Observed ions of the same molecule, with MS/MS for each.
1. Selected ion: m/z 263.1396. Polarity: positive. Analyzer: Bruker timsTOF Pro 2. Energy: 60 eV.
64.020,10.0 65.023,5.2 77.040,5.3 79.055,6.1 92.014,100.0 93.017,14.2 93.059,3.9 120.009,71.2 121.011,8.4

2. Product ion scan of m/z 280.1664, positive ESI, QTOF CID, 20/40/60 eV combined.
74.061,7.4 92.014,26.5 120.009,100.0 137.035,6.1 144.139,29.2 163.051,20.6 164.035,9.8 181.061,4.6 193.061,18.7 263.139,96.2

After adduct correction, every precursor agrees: 279.1589 from 263.1396 as [M+H-NH3]+; 279.1591 from 280.1664 as [M+H]+.
What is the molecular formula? C14H21N3O3. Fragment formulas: from the [M+H]+ precursor, 263.139 C14H19N2O3+, 163.051 C8H7N2O2+, 144.139 C8H18NO+, 120.009 C6H2NO2+, 92.014 C5H2NO+. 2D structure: CC(C)(C)C1CN(C(=O)c2ccc(C(N)=O)[nH]2)CCO1.
